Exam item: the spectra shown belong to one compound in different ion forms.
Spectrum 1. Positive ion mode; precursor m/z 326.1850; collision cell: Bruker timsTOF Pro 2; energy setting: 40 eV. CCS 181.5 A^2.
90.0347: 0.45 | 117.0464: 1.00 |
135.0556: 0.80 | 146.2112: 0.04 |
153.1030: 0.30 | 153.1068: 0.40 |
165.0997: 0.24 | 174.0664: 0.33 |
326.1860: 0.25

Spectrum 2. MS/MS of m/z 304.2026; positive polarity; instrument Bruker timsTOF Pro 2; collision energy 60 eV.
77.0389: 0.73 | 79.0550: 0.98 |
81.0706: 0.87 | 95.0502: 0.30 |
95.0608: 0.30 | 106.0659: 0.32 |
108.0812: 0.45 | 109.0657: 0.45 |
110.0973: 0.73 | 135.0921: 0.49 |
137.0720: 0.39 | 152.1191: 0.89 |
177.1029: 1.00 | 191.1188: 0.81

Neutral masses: 303.1958 from 326.1850 as [M+Na]+, 303.1953 from 304.2026 as [M+H]+.
1. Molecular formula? C17H25N3O2
2. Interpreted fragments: from the [M+H]+ precursor, 191.1188 C11H15N2O+; 177.1029 C10H13N2O+; 152.1191 C8H14N3+; 81.0706 C6H9+; 79.0550 C6H7+
3. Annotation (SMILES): CC(C)(C)C(=O)N1CC2CCCC2(c2nnc(C3CC3)o2)C1
